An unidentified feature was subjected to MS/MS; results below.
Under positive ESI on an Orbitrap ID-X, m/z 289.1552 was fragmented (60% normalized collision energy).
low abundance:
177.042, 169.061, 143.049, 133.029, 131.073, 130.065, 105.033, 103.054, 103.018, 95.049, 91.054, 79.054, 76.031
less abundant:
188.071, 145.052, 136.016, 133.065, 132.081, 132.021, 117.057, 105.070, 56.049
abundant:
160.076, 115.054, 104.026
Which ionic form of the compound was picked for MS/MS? [M+H]+. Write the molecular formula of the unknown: C16H20N2O3. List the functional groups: amide, methoxy, benzene ring, pyrrolidine. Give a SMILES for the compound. COC1CCN(C(=O)c2ccc(C(=O)NC3CC3)cc2)C1.
